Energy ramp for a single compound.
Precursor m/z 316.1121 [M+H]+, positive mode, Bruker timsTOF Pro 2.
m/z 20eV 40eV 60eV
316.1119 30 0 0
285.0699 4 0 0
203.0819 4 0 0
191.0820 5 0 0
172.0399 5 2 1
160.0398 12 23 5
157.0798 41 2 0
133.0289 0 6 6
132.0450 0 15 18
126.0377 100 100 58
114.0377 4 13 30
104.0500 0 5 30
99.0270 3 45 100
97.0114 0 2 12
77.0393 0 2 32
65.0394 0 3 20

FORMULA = C16H17N3O2S
SMILES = CCc1cnc(CN(C)C(=O)Cc2noc3ccccc23)s1
NAME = 2-(1,2-benzoxazol-3-yl)-N-[(5-ethyl-1,3-thiazol-2-yl)methyl]-N-methylacetamide
